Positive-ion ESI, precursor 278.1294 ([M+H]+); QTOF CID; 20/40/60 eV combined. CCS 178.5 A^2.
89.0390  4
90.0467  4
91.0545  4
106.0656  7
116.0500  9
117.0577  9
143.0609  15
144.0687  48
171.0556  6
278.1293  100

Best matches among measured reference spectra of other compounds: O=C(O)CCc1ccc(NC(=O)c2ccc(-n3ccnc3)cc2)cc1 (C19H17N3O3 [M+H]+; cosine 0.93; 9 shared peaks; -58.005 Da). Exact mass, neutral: 277.1215. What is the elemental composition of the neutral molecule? C17H15N3O. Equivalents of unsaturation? 12. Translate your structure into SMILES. Cc1ccc(NC(=O)c2ccc(-n3ccnc3)cc2)cc1. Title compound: 4-(1H-imidazol-1-yl)-N-(4-methylphenyl)benzamide.
